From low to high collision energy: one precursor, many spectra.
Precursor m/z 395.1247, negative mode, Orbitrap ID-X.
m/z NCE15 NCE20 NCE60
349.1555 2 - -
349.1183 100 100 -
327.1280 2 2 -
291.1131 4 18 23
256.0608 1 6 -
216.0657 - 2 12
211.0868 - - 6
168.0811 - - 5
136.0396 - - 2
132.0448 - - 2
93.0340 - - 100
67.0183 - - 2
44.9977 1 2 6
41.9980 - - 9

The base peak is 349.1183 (C20H17N2O4-) when the collision energy is low and 93.0340 (C6H5O-) when it is high.
adduct	[M+HCOO]-
fragments	349.1183 C20H17N2O4-, 93.0340 C6H5O-
formula	C20H18N2O4
smiles	c1(CNC(=O)c2cccc(NC(=O)COc3ccccc3)c2)ccco1
